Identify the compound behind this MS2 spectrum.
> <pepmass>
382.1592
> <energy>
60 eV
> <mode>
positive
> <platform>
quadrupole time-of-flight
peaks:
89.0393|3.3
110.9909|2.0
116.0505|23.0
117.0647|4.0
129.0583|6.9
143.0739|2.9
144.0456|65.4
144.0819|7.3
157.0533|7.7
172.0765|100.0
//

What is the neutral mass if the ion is [M+H]+? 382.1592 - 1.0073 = 381.1519 Da.
Taking C21H23N3O2S from the 90 candidates at 10 ppm (+2.2 ppm error, RDBE 12).
Sub-formulas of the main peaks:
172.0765 C11H10NO+, loss of C10H14N2OS
157.0533 C10H7NO+, loss of C11H17N2OS
144.0819 C10H10N+, loss of C11H14N2O2S
144.0456 C9H6NO+, loss of C12H18N2OS
116.0505 C8H6N+, loss of C13H18N2O2S
Pieces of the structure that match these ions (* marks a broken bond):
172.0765 *C(=O)c1cn(CC)c2ccccc12
157.0533 *Cn1cc(C(*)=O)c2ccccc21
144.0819 *c1cn(CC)c2ccccc12
144.0456 *C(=O)c1cn(*)c2ccccc12
Identification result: N-[1-(1-ethyl-1H-indole-3-carbonyl)piperidin-4-yl]thiophene-3-carboxamide (C21H23N3O2S) with SMILES CCn1cc(C(=O)N2CCC(NC(=O)c3ccsc3)CC2)c2ccccc21.
